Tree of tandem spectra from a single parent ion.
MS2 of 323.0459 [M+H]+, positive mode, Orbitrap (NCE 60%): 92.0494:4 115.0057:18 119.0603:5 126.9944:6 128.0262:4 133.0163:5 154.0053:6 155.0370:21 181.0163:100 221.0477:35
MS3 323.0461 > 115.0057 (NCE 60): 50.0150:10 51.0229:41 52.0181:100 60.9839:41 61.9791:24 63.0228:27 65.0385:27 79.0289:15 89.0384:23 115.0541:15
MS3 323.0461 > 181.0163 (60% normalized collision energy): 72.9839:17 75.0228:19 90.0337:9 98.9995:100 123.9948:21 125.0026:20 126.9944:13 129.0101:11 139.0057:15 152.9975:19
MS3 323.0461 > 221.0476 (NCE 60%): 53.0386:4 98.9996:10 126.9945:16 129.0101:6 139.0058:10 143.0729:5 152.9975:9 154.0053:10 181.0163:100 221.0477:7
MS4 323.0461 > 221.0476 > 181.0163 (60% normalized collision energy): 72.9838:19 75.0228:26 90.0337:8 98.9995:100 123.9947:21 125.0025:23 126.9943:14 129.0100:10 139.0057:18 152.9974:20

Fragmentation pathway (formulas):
C14H13Cl2N4O+ -(C10H9ClN2O)-> C4H4ClN2+
C14H13Cl2N4O+ -(C6H7ClN2)-> C8H6ClN2O+
C14H13Cl2N4O+ -(C3H3ClN2)-> C11H10ClN2O+ -(C3H4)-> C8H6ClN2O+
FORMULA: C14H12Cl2N4O
SMILES: Clc1ccc2oc(N3CC(Cn4cc(Cl)cn4)C3)nc2c1
